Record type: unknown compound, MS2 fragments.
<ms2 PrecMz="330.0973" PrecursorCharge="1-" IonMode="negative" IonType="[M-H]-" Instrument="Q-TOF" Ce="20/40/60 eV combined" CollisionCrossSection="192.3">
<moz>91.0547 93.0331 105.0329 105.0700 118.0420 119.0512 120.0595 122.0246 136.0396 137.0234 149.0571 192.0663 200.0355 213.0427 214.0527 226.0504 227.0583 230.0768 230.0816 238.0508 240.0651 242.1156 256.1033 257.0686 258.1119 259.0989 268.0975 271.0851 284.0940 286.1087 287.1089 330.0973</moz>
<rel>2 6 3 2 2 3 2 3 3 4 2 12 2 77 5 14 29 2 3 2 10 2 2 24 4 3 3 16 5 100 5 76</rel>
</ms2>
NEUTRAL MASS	331.1056
PRECURSOR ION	C17H16NO6-
FRAGMENTS	286.1087 C16H16NO4-, 271.0851 C15H13NO4-, 257.0686 C14H11NO4-
NEUTRAL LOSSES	CO2 (carbon dioxide) to 286.1087
FORMULA	C17H17NO6
RDBE	10
GROUPS	carboxylic acid, amide, benzene ring, furan
SMILES	Cc1oc(CNC(=O)c2ccc3c(c2)OCCCO3)cc1C(=O)O
